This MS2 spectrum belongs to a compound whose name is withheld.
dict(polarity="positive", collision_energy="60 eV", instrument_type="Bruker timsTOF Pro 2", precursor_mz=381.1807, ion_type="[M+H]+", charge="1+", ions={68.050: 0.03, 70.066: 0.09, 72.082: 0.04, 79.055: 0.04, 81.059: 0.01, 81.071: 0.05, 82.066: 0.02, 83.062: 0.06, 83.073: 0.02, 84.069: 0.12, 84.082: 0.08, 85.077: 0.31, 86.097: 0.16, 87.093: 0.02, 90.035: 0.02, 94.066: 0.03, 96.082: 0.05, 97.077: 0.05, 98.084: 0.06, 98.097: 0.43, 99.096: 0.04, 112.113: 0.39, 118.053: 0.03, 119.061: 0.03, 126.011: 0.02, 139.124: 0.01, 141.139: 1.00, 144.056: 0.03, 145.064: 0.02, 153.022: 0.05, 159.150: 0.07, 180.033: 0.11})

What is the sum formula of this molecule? C17H25ClN6O2. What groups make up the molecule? alcohol; tertiary amine; urea; piperazine; pyrazole; pyrimidine; aryl chloride. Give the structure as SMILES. CC(C)(O)CN1CCN(C(=O)NCCc2cnc3c(Cl)cnn3c2)CC1.
